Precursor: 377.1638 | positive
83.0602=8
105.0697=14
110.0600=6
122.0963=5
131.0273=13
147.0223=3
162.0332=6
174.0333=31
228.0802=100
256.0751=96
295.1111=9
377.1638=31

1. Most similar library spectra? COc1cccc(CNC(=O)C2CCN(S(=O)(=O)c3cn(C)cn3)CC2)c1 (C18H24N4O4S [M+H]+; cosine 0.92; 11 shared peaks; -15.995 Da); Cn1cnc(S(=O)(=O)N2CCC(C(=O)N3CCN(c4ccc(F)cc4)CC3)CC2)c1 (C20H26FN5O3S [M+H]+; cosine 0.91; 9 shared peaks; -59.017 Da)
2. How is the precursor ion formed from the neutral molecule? [M+H]+
3. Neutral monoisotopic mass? 376.1569
4. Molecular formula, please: C18H24N4O3S
5. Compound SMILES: Cn1cnc(S(=O)(=O)N2CCC(C(=O)NCCc3ccccc3)CC2)c1
6. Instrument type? Orbitrap ID-X
7. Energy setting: 30% (normalized)
